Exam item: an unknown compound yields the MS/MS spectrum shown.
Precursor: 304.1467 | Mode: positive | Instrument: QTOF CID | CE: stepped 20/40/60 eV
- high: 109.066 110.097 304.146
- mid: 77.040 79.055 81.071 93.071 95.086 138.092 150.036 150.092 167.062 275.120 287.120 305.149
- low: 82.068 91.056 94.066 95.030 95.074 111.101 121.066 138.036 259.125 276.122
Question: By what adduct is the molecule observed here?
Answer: [M+H]+
Question: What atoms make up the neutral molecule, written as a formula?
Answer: C16H18FN3O2
Question: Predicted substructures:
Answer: amide; secondary amine; benzene ring; aryl fluoride
Question: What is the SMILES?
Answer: O=C(NCc1noc2ccc(F)cc12)C1NCC12CCCC2
Question: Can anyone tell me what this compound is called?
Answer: N-[(5-fluoro-1,2-benzoxazol-3-yl)methyl]-2-azaspiro[3.4]octane-1-carboxamide
